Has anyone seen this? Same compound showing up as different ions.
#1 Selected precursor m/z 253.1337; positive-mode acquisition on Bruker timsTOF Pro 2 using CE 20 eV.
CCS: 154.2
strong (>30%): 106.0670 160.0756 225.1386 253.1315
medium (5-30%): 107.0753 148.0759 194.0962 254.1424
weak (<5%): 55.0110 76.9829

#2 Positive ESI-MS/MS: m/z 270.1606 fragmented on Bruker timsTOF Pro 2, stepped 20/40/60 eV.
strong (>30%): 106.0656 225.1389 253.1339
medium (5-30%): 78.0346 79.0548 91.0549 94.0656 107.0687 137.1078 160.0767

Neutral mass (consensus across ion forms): 269.1530 from 253.1337 as [M+H-NH3]+, 269.1533 from 270.1606 as [M+H]+
What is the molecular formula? C16H19N3O
Assign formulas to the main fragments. from the [M+H]+ precursor, 253.1339 C16H17N2O+; 225.1389 C15H17N2+; 137.1078 C8H13N2+; 106.0656 C7H8N+; 94.0656 C6H8N+
2D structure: CN(CCc1ccccn1)C(=O)C(N)c1ccccc1
